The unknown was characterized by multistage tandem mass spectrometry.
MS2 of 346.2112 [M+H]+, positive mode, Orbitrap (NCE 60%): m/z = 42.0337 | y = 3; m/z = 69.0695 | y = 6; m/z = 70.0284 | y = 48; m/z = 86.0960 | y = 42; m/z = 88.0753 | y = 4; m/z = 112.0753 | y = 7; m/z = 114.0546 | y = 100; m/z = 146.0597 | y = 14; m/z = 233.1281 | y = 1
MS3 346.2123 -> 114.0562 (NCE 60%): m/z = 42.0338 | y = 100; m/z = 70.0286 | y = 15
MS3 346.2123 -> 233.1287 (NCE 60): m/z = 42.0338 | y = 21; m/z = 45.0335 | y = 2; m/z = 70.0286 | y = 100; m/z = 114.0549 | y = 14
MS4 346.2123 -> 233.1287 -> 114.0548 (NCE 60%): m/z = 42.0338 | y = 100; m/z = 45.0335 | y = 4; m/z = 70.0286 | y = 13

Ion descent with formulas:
C19H28N3O3+ -(C6H11NO)-> C13H17N2O2+ -(C8H9N)-> C5H8NO2+
{"formula": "C19H27N3O3", "smiles": "O=C(NC(Cc1ccccc1)C(=O)N1CCCCC1)N1CCOCC1"}
